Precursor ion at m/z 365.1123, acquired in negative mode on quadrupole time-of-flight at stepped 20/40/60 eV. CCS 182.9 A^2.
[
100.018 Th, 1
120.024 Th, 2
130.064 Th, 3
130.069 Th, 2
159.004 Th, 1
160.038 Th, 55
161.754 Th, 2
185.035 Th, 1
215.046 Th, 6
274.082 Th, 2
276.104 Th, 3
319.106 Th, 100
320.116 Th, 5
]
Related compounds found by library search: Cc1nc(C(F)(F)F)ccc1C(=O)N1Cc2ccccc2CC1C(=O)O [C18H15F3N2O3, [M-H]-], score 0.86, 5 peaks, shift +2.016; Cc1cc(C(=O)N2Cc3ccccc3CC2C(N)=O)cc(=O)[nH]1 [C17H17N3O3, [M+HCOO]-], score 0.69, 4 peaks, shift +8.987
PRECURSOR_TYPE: [M+HCOO]-
Monoisotopic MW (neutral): 320.1136
Which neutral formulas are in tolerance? C12H21FN4OS2 (0.0 ppm), C17H15F3N2O (+1.4 ppm), C10H12F4N8 (+6.2 ppm), C7H19ClF2N8S (+9.7 ppm); 58 CHNOPSFCl formulas within 10 ppm
Which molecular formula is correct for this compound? C17H15F3N2O
Can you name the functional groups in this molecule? amide; secondary amine; benzene ring; trifluoromethyl
Candidate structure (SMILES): O=C(Nc1cccc(C(F)(F)F)c1)C1Cc2ccccc2CN1
